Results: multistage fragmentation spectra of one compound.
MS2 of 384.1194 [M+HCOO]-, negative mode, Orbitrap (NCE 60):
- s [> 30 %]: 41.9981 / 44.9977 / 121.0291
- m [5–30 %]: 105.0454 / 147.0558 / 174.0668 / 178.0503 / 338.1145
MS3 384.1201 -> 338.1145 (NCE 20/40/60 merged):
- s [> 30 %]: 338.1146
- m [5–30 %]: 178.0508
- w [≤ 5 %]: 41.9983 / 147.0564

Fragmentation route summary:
C19H18N3O6- -(CH2O2)-> C18H16N3O4-
{"formula": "C18H17N3O4", "smiles": "COC(=O)c1ccc(C(=O)NCc2ccc(-c3ccnn3C)o2)cc1"}
